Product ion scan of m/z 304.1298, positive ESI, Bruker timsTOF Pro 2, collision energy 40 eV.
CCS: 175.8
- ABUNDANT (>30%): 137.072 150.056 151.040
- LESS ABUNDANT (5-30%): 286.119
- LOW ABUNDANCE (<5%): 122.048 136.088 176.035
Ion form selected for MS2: [M+H]+
Formulas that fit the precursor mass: C15H17N3O4 (+2.0 ppm), C7H22ClN7O2S (-6.3 ppm), C11H23ClFNO5 (-7.8 ppm); 37 CHNOPSFCl formulas within 10 ppm
Assigned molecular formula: C15H17N3O4
Proposed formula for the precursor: C15H18N3O4+
Losses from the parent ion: H2O (water) to 286.119
Compound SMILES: CC(C)c1cc(C(=O)Nc2ccc(C(=O)O)c(OC)c2)n[nH]1
